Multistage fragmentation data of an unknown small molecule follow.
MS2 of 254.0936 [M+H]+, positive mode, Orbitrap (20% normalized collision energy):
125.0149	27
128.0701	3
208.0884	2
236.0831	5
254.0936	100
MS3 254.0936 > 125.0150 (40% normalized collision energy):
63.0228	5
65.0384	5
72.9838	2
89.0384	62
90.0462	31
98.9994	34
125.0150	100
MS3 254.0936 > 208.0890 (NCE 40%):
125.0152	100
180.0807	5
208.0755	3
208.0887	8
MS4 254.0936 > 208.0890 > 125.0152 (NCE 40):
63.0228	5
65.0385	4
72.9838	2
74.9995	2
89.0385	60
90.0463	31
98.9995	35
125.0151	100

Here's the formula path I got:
C13H17ClNO2+ -(C6H11NO2)-> C7H6Cl+
C13H17ClNO2+ -(CH2O2)-> C12H15ClN+ -(C5H9N)-> C7H6Cl+
1. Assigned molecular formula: C13H16ClNO2
2. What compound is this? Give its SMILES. O=C(O)C1CCCN(Cc2ccccc2Cl)C1
